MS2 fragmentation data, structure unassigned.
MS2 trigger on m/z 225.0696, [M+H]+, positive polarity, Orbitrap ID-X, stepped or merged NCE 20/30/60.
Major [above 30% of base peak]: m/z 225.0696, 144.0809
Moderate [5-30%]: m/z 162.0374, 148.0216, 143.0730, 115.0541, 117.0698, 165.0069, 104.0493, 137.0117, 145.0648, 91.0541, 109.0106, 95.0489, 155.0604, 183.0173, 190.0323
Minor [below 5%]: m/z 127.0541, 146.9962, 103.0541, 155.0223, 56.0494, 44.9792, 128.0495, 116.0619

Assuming [M+H]+, subtracting the adduct gives 225.0696 - 1.0073 = 224.0623 Da for the neutral.
8 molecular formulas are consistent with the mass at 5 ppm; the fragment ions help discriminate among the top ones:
C8H6F2N6 +0.5 ppm, 20%
C18H8 -1.2 ppm, 20%
C10H12N2O2S +1.7 ppm, 86%
C5H7F3N6O -4.6 ppm, 39%
The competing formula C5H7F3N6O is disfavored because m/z 144.0809, explained by C10H12N2O2S as C10H10N+, is not a subformula ion of it.
Final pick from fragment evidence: C10H12N2O2S, at +1.7 ppm, RDBE 6.
Here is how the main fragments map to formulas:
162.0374 C9H8NS+, loss of CH5NO2
148.0216 C8H6NS+, loss of C2H7NO2
144.0809 C10H10N+, loss of H3NO2S
143.0730 C10H9N+, loss of H4NO2S
115.0541 C9H7+, loss of CH6N2O2S
Record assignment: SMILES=c12ccccc1S(=O)(=O)NC1CCCN21; formula=C10H12N2O2S
Mirror-image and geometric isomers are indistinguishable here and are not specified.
